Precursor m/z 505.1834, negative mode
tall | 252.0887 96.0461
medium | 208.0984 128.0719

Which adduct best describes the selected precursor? [2M-H]-
From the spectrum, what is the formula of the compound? C12H15NO5
Major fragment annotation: 252.0887 C12H14NO5-, 208.0984 C11H14NO3-, 128.0719 C6H10NO2-, 96.0461 C5H6NO-
Does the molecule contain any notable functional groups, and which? carboxylic acid; amide; furan
Propose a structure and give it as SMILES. O=C(CC1CCOC1)NCc1ccc(C(=O)O)o1
Instrument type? Bruker timsTOF Pro 2
Energy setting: stepped 20/40/60 eV
Collision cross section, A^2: 220.0
